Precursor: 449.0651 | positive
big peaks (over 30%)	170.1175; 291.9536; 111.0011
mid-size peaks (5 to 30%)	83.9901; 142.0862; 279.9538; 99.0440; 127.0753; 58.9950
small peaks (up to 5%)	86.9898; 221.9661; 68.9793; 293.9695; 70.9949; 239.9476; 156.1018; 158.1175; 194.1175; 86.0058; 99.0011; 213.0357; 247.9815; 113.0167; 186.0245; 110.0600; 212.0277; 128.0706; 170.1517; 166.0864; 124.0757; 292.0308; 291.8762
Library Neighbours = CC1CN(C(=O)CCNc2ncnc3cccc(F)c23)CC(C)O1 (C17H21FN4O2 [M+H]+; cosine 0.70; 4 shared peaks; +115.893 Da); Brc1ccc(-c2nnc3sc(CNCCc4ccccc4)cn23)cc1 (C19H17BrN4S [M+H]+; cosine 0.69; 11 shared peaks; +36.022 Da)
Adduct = [M+H]+
Formula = C19H21BrN4O2S
Fragments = 291.9536 C11H7BrN3S+, 279.9538 C10H7BrN3S+, 170.1175 C9H16NO2+, 142.0862 C7H12NO2+, 127.0753 C7H11O2+, 99.0440 C5H7O2+
Smiles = CCOC(=O)C1CCCN(Cc2cn3c(-c4ccc(Br)cc4)nnc3s2)C1
Instrument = Orbitrap ID-X
Collision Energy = NCE 45
